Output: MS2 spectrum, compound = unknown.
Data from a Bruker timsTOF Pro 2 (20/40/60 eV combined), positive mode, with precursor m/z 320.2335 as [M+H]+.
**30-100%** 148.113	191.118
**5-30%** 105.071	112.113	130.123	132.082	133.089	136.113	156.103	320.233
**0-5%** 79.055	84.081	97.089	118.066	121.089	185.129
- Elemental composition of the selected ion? C18H30N3O2+
- Proposed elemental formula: C18H29N3O2
- Index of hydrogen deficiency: 6
- Inferred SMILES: Cc1ccc(CNC(=O)N2CCCC2C(C)(C)O)c(N(C)C)c1
- Which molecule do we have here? N-{[2-(dimethylamino)-4-methylphenyl]methyl}-2-(2-hydroxypropan-2-yl)pyrrolidine-1-carboxamide
